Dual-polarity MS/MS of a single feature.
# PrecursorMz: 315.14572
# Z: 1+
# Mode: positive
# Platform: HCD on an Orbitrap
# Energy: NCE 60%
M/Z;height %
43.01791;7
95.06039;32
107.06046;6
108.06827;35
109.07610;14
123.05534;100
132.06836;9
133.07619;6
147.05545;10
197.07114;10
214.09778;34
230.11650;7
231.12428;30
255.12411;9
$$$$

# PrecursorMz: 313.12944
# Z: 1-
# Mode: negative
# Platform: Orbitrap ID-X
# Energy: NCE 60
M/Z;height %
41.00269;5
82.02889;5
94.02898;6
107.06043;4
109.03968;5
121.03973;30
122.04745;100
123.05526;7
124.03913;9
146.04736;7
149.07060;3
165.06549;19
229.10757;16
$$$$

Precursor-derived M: 314.1384 from 315.14572 as [M+H]+; 314.1367 from 313.12944 as [M-H]-.
{"formula": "C16H18N4O3", "fragments": "from the [M+H]+ precursor, 231.12428 C12H15N4O+; 214.09778 C12H12N3O+; 123.05534 C6H7N2O+; 108.06827 C6H8N2+; 95.06039 C5H7N2+", "smiles": "c1c(Oc2ccc(NC(C)=O)c(N)c2)ccc(NC(C)=O)c1N"}
